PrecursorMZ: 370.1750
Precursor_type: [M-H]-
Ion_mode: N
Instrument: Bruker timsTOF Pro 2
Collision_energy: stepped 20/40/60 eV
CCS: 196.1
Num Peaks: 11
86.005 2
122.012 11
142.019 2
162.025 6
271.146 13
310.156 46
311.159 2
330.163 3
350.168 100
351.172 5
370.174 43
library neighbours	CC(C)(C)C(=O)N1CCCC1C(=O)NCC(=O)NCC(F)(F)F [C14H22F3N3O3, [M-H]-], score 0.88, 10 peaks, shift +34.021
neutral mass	371.1821
formula	C18H24F3N3O2
groups	amide, tertiary amine, benzene ring, piperidine, trifluoromethyl
smiles	CC1(C(=O)NCC(=O)NCC(F)(F)F)CCN(Cc2ccccc2)CC1
name	2-[(1-benzyl-4-methylpiperidin-4-yl)formamido]-N-(2,2,2-trifluoroethyl)acetamide
